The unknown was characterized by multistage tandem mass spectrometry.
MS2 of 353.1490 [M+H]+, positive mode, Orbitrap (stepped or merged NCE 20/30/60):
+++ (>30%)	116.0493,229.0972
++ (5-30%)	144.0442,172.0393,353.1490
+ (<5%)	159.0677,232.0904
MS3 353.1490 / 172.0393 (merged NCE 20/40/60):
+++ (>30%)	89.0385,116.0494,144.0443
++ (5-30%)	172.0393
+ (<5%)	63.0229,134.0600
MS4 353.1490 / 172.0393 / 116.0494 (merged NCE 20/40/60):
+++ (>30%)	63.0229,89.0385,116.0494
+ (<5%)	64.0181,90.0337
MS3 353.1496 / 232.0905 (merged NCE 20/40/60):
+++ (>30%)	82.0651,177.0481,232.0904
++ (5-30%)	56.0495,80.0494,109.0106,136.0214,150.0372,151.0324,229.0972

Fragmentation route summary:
C20H21N2O4+, minus C10H15NO2 gives C10H6NO2+, minus C2O2 gives C8H6N+
What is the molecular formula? C20H20N2O4. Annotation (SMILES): COc1ccccc1OCCN(C)C(=O)c1cc(=O)[nH]c2ccccc12. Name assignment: N-[2-(2-methoxyphenoxy)ethyl]-N-methyl-2-oxo-1,2-dihydroquinoline-4-carboxamide.
